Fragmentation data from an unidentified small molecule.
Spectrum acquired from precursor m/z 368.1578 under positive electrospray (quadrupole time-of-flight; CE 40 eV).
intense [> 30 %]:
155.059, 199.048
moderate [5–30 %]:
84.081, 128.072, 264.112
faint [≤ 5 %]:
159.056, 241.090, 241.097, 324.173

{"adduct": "[M+Na]+", "precursor_ion": "C18H23N3NaO4+", "formula": "C18H23N3O4", "rdbe": "9", "groups": "ester; carbamate; pyridine; piperidine; imidazole", "smiles": "c1ccc(C)n2cc(C(=O)OC3CCN(C(=O)OC(C)C)CC3)nc12"}
